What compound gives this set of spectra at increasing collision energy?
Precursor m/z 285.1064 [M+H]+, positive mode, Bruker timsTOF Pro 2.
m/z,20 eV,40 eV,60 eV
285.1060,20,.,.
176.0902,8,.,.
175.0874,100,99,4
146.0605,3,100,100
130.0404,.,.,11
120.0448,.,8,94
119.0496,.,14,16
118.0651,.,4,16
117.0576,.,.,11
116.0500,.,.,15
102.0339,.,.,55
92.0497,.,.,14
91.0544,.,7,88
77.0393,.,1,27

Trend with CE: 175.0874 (C10H11N2O+) dominant early, 146.0605 (C9H8NO+) dominant late.
- Note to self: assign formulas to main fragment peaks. 175.0874 C10H11N2O+, 146.0605 C9H8NO+, 130.0404 C9H6O+, 120.0448 C7H6NO+, 119.0496 C8H7O+, 118.0651 C8H8N+, 117.0576 C8H7N+, 116.0500 C8H6N+
- MolecularFormula: C16H16N2OS
- Proposed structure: N#Cc1ccccc1OCCN1CCc2sccc2C1
